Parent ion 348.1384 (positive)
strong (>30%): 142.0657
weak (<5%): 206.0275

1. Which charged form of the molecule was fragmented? [M+H]+
2. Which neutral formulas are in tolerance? C17H21N3O3S (+2.2 ppm), C22H18FNO2 (-3.0 ppm), C16H26ClNO3S (-3.1 ppm), C9H26ClN7OS2 (-5.1 ppm), C11H26ClN3O5S (+8.5 ppm); 72 CHNOPSFCl formulas within 10 ppm
3. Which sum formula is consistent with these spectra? C17H21N3O3S
4. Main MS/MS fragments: 142.0657 C10H8N+
5. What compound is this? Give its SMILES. CNC(=O)C1CCCCN1S(=O)(=O)Cc1cccc2cccnc12
6. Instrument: Bruker timsTOF Pro 2
7. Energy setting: 40 eV
8. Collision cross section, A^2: 171.4
